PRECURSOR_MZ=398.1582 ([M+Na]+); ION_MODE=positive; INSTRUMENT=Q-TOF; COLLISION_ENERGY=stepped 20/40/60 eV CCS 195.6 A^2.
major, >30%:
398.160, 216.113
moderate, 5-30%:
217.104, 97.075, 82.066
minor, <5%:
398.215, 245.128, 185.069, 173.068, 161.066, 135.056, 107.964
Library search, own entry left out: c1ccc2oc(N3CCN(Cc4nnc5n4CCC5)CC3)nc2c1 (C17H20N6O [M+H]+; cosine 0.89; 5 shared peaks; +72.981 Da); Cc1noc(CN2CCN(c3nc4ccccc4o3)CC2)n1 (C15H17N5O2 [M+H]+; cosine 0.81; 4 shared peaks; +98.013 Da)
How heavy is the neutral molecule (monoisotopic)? 375.1695
Formulas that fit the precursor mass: C21H21N5O2 (-1.5 ppm), C12H28F2N5O2PS (+5.4 ppm), C12H28Cl2FN7O (-7.1 ppm), C14H30ClNO8 (+8.0 ppm); 72 CHNOPSFCl formulas within 10 ppm
Predicted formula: C21H21N5O2
Enter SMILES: Cc1ccc(-c2noc(CN3CCN(c4nc5ccccc5o4)CC3)n2)cc1
